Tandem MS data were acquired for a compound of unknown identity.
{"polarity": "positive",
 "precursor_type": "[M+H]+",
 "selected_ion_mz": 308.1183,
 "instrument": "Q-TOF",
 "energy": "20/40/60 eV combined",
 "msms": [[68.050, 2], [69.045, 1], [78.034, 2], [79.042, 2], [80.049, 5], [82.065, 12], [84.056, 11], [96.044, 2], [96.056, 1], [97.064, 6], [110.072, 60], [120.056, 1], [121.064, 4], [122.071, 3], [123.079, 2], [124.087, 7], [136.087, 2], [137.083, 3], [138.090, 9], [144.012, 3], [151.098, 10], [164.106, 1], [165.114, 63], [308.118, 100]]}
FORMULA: C13H17N5O2S
SMILES: Cc1nc(C2CCN(S(=O)(=O)c3cccnc3)CC2)n[nH]1
